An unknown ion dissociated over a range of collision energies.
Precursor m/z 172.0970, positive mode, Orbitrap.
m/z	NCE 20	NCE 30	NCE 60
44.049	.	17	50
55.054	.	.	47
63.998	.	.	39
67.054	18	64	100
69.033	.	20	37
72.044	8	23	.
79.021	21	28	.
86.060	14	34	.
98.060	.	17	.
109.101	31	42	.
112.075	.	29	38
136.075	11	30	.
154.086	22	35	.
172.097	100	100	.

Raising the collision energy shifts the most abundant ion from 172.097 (C8H14NO3+) to 67.054 (C5H7+).
How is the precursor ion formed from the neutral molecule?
[M+H-H2O]+
Note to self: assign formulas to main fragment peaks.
154.086 C8H12NO2+; 136.075 C8H10NO+; 112.075 C6H10NO+; 98.060 C5H8NO+; 86.060 C4H8NO+; 72.044 C3H6NO+; 69.033 C4H5O+; 67.054 C5H7+
Which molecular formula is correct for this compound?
C8H15NO4
Ontology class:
Organoheterocyclic compounds > Indolizidines
What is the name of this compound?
castanospermine
Enter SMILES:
OC1C(O)CN2CCC(O)C2C1O
